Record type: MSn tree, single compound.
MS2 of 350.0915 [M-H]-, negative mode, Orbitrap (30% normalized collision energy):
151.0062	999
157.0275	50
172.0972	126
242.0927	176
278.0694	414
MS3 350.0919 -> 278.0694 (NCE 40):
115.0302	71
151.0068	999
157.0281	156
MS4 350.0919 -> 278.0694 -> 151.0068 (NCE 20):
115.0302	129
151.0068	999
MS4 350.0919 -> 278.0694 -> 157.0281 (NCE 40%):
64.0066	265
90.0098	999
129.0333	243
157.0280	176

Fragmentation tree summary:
C16H17ClN3O4- -(C3H4O2)-> C13H13ClN3O2- -(C6H9NO2)-> C7H4ClN2-
C16H17ClN3O4- -(C3H4O2)-> C13H13ClN3O2- -(C5H10ClO)-> C8H3N3O-
What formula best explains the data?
C16H18ClN3O4
Which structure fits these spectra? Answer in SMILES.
O=C(O)CCN(CC1CCCO1)C(=O)c1cnn2cccc(Cl)c12
